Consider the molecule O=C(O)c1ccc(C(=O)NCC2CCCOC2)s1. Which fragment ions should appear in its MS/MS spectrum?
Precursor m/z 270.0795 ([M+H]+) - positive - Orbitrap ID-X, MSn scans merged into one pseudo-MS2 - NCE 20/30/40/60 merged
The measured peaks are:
strong (>30%): 110.9899 [C5H3OS+] 154.9796 [C6H3O3S+] 270.0796 [C12H16NO4S+]
medium (5-30%): 82.9949 [C4H3S+]
weak (<5%): 44.9793 57.0334 [C3H5O+] 79.0540 [C6H7+] 81.0697 [C6H9+] 99.0804 [C6H11O+] 172.0062 [C6H6NO3S+] 184.0062 [C7H6NO3S+]
